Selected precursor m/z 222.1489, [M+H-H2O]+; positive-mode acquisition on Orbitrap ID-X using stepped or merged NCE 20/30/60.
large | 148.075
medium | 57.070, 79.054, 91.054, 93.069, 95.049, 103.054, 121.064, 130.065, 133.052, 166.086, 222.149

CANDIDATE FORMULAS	C13H21NO3 (+0.2 ppm), C11H23F2NS (+1.1 ppm), C8H22ClN5O (+3.8 ppm), C10H22FNO4 (-4.6 ppm); 6 CHNOPSFCl formulas within 5 ppm
FORMULA	C13H21NO3
FRAGMENTS	166.086 C9H12NO2+; 148.075 C9H10NO+; 130.065 C9H8N+; 121.064 C8H9O+; 91.054 C7H7+
NEUTRAL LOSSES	C4H8 (butene) to 166.086
DIAGNOSTIC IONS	91.054 = benzyl/tropylium; 57.070 = butyl cation
CLASS	Benzenoids > Benzene and substituted derivatives > Benzyl alcohols
SMILES	C(O)c1cc(C(O)CNC(C)(C)C)ccc1O
NAME	Salbutamol
